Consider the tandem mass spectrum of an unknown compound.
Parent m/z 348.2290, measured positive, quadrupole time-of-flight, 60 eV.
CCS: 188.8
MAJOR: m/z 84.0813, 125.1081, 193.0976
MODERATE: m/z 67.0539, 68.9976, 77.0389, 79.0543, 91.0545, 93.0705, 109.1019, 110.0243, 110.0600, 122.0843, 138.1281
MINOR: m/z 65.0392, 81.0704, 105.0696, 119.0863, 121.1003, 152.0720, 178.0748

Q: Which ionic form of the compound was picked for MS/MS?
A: [M+H]+
Q: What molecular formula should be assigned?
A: C19H29N3O3
Q: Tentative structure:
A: C12(O)CCCCC1CN(C(=O)c1c(C)nc(C(C)(C)C)[nH]c1=O)CC2
